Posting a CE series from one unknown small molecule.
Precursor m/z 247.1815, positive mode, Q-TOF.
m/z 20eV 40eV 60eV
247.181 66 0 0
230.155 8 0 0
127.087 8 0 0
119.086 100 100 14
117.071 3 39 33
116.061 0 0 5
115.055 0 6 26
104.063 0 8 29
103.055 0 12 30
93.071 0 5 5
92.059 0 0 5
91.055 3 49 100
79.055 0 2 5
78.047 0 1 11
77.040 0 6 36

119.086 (C9H11+) is most intense at low collision energy but is overtaken by 91.055 (C7H7+) at high collision energy.
{"adduct": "[M+H]+", "fragments": "119.086 C9H11+, 117.071 C9H9+, 115.055 C9H7+, 104.063 C8H8+, 103.055 C8H7+, 91.055 C7H7+, 78.047 C6H6+, 77.040 C6H5+", "formula": "C15H22N2O", "smiles": "CCc1ccccc1CN1CC(C)C(C(N)=O)C1"}
